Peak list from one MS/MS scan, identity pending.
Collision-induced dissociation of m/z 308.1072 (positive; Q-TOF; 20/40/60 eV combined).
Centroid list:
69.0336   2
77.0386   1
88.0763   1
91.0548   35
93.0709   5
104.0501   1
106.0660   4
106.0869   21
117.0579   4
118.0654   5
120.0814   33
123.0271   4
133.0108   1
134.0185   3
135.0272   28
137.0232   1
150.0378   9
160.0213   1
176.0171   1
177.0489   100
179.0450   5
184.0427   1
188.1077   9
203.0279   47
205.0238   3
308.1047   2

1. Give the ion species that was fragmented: [M+H]+
2. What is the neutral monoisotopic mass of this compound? 307.0991
3. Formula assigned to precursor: C14H18N3O3S+
4. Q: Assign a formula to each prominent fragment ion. 203.0279 C10H7N2OS+, 177.0489 C9H9N2S+, 106.0869 C4H12NO2+
5. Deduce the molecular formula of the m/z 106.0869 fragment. C4H12NO2+
6. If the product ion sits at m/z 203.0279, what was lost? C4H11NO2
7. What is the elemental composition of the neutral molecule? C14H17N3O3S
8. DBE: 8
9. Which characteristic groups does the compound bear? alcohol; urea; benzene ring; thiazole
10. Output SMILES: CC(CO)(CO)NC(=O)Nc1ncc(-c2ccccc2)s1
